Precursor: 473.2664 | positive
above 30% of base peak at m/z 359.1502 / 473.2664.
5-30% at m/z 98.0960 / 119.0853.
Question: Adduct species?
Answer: [M+H]+
Question: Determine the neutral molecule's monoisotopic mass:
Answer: 472.2587
Question: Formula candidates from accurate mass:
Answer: C16H37FN8O5S (-0.1 ppm), C24H41FN2O2S2 (-0.5 ppm), C27H32N6O2 (+1.0 ppm); 70 CHNOPSFCl formulas within 5 ppm
Question: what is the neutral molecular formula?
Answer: C27H32N6O2
Question: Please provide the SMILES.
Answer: COc1cc(C(=O)N2CC(N)CCC2C)cc2nc(-c3cc4cccnc4n3CC3CC3)n(C)c12
Question: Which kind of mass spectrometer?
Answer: Orbitrap ID-X
Question: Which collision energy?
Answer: NCE 20%
